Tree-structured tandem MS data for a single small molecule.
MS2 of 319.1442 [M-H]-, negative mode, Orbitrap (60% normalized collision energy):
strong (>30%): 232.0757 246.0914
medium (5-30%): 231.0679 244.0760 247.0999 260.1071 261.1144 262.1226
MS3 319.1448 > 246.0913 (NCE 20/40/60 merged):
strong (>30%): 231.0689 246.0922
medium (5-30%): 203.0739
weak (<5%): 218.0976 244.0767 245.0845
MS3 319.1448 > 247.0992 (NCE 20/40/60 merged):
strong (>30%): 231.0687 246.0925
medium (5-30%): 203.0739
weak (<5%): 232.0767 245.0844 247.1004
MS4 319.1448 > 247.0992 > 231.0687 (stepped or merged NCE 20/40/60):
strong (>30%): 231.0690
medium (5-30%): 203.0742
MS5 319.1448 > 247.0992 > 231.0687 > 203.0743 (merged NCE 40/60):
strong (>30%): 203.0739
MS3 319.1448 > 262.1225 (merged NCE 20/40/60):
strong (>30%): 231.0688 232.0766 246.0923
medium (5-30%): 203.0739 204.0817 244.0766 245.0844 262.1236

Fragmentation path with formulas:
C20H19N2O2- -(C3H7NO)-> C17H12NO-
C20H19N2O2- -(C3H6NO)-> C17H13NO- -(CH4)-> C16H9NO- -(CO)-> C15H9N-
C20H19N2O2- -(C2H3NO)-> C18H16NO-
Q: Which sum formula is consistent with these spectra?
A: C20H20N2O2
Q: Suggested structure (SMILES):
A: N1(C)C(=O)CCC1c1c(-c2cccc(OC)c2)[nH]c2ccccc12
